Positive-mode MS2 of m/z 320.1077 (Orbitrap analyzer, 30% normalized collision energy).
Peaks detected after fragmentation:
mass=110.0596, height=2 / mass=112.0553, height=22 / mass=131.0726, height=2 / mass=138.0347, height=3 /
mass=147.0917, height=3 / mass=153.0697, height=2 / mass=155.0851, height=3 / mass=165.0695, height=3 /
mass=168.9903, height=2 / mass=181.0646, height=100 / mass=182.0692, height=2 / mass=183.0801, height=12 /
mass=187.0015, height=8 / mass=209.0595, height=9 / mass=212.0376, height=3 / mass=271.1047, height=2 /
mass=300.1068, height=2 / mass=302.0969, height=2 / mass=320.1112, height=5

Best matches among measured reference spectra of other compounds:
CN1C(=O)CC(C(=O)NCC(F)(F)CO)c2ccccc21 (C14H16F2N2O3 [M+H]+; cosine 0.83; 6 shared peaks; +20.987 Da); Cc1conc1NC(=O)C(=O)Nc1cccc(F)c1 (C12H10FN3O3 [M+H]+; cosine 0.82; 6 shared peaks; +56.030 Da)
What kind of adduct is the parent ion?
[M+H]+
State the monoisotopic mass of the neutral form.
319.1009
Provide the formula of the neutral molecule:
C20H14FNO2
Fragmentation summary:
209.0595 C14H9O2+; 183.0801 C13H11O+; 181.0646 C13H9O+; 155.0851 C12H11+; 112.0553 C6H7FN+
Compound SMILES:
O=C(Cc1coc2ccc3ccccc3c12)Nc1ccccc1F
